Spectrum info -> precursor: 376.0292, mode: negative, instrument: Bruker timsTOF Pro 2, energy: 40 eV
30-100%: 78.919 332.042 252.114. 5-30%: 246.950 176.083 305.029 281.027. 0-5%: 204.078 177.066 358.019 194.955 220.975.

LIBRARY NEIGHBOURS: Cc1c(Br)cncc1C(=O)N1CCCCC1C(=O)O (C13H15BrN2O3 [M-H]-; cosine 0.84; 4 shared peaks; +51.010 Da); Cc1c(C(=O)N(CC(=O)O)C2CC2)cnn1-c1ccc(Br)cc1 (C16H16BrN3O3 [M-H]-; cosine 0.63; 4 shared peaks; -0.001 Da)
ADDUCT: [M-H]-
FORMULA: C16H16BrN3O3
FRAGMENTS: 358.019 C16H13BrN3O2-; 332.042 C15H15BrN3O-; 305.029 C14H14BrN2O-; 252.114 C15H14N3O-; 246.950 C10H4BrN2O-; 204.078 C10H10N3O2-; 176.083 C9H10N3O-; 78.919 Br-
DIAGNOSTIC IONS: 78.919 = bromide
RDBE: 10
SMILES: O=C(O)C1CCCCN1C(=O)c1cn(-c2ccc(Br)cc2)cn1
